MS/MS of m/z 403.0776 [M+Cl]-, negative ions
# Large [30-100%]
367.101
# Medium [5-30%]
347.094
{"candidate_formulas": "C19H14F2N4O2 (-0.8 ppm), C14H23ClFN2O4P (+3.8 ppm), C16H15F3N4O3 (-3.9 ppm), C12H19F3N6S2 (+4.7 ppm); 66 CHNOPSFCl formulas within 5 ppm", "formula": "C19H14F2N4O2", "groups": "amide, benzene ring, indole, aryl fluoride", "smiles": "Cc1nnc(-c2cc3ccccc3n2CC(=O)Nc2ccc(F)cc2F)o1", "instrument": "Orbitrap ID-X", "collision_energy": "NCE 15"}
